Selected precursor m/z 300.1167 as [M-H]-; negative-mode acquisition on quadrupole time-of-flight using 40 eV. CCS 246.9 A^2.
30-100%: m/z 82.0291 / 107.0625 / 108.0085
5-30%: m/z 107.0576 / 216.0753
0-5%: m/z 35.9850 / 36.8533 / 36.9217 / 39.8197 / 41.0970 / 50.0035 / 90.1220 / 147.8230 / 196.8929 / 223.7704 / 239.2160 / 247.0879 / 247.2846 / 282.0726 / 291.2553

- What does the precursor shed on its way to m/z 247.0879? FH4NO
- Which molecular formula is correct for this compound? C13H17F2N3O3
- Rings/DBs: 6
- Which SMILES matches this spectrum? CC1Cc2c(C(=O)N3CCOC(F)(F)C3)n[nH]c2C(C)O1
